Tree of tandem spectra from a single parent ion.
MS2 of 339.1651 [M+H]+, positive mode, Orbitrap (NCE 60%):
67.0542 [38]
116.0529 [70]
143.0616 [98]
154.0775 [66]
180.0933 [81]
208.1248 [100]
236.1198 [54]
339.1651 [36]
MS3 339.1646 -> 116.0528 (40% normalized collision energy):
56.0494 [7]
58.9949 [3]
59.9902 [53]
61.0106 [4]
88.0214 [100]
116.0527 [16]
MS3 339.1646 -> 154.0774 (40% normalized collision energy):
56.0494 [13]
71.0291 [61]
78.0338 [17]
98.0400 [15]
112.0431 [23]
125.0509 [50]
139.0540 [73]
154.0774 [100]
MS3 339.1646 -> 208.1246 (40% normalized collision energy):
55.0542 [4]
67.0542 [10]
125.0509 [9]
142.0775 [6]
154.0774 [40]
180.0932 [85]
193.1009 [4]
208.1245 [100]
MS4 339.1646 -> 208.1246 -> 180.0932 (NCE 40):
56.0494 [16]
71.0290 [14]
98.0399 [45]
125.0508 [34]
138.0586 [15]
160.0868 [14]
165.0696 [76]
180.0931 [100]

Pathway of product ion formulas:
C16H24FN4OS+ -(C11H14FN3O)-> C5H10NS+
C16H24FN4OS+ -(C9H15NOS)-> C7H9FN3+
C16H24FN4OS+ -(C5H9NOS)-> C11H15FN3+ -(C2H4)-> C9H11FN3+
Question: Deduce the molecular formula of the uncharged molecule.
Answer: C16H23FN4OS
Question: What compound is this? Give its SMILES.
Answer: O=C(C1CCCN(c2ncnc(CC)c2F)C1)N1CCSCC1
Question: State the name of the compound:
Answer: 4-[1-(6-ethyl-5-fluoropyrimidin-4-yl)piperidine-3-carbonyl]thiomorpholine
